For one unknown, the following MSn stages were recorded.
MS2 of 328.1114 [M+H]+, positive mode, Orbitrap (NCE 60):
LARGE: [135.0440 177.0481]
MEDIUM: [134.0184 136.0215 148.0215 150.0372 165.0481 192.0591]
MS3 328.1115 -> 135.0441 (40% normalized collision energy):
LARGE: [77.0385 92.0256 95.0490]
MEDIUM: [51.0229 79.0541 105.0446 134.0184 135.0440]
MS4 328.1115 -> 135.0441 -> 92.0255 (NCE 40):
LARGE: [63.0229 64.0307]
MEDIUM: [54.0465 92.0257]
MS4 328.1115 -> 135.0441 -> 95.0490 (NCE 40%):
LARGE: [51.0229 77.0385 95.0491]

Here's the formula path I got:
C17H18N3O2S+ -(C9H11N3S)-> C8H7O2+ -(C2H3O)-> C6H4O+
C17H18N3O2S+ -(C9H11N3S)-> C8H7O2+ -(C2O)-> C6H7O+
{"formula": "C17H17N3O2S", "smiles": "COc1ccccc1C(=O)NCc1cc(-c2cccs2)nn1C"}
